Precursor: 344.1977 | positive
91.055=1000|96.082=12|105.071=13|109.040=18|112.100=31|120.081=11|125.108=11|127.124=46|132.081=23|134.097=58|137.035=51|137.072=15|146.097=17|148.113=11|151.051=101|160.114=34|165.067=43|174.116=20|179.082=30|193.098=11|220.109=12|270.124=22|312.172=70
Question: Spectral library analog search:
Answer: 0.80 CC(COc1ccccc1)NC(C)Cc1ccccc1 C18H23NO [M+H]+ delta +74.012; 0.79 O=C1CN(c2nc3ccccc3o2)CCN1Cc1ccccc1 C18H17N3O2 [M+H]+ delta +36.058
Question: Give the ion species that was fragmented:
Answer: [M+H]+
Question: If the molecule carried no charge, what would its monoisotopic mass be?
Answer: 343.1896
Question: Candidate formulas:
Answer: C13H31Cl2N5O (-0.4 ppm), C19H25N3O3 (+2.4 ppm), C19H28ClF2N (+7.5 ppm); 39 CHNOPSFCl formulas within 10 ppm
Question: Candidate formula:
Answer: C19H25N3O3
Question: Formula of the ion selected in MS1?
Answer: C19H26N3O3+
Question: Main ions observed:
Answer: 312.172 C18H22N3O2+; 151.051 C7H7N2O2+; 137.035 C6H5N2O2+; 134.097 C9H12N+; 91.055 C7H7+
Question: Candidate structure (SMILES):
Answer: c1noc(CN2CCC(C)N(Cc3ccccc3)CC2)c1C(=O)OC
Question: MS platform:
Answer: Bruker timsTOF Pro 2
Question: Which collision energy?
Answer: 40 eV
Question: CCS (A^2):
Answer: 176.7
